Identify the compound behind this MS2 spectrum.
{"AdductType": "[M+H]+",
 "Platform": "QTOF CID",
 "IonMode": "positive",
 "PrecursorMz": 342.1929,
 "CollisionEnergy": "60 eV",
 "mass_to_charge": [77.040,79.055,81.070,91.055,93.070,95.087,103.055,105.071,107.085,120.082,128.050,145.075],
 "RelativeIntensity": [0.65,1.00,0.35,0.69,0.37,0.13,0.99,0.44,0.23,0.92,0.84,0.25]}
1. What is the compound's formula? C18H23N5O2
2. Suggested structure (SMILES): c1nnnn1C(Cc1ccccc1)C(=O)NC1CCCC2OCCC12
